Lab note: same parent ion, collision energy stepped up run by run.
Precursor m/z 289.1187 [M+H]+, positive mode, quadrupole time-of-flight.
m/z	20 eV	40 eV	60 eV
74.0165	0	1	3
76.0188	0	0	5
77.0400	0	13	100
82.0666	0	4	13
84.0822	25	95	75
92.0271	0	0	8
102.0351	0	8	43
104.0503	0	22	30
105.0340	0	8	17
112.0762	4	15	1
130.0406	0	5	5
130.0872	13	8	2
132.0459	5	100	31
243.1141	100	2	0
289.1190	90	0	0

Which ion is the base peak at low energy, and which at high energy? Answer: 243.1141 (C14H15N2O2+) and 77.0400 (C6H5+), respectively.
1. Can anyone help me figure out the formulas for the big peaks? 243.1141 C14H15N2O2+, 132.0459 C8H6NO+, 130.0872 C6H12NO2+, 112.0762 C6H10NO+, 105.0340 C7H5O+, 104.0503 C7H6N+, 102.0351 C7H4N+, 84.0822 C5H10N+
2. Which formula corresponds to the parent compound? C15H16N2O4
3. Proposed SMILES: CC1(C(=O)O)CCN(C(=O)Cc2noc3ccccc23)C1
